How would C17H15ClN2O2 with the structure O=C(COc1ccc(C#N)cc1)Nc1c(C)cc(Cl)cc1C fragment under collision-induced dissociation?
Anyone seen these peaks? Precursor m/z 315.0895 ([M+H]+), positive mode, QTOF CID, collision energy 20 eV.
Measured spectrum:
+++, 30-100% | 315.0906 [C17H16ClN2O2+] 132.0447 [C8H6NO+] 168.0582 [C9H11ClN+] 161.0841 154.0424 [C8H9ClN+] 197.0611
++, 5-30% | 196.0532 [C10H11ClNO+] 182.0369 [C9H9ClNO+] 156.0578 [C8H11ClN+]
+, 0-5% | 139.0315 [C8H8Cl+] 297.0792 [C17H14ClN2O+] 181.0293
